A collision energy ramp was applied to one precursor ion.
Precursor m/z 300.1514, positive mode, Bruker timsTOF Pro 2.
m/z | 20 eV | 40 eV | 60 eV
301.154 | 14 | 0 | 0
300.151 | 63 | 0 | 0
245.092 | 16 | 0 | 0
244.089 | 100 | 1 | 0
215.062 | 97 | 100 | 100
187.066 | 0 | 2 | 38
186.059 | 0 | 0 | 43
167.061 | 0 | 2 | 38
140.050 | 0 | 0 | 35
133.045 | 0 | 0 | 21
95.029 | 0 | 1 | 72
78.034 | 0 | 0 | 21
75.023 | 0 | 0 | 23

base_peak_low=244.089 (C13H11FN3O+); base_peak_high=215.062 (C12H8FN2O+)
{"adduct": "[M+H]+", "formula": "C17H18FN3O", "smiles": "CC1(C)CCN1C(=O)c1cccnc1Nc1cccc(F)c1", "name": "3-(2,2-dimethylazetidine-1-carbonyl)-N-(3-fluorophenyl)pyridin-2-amine"}
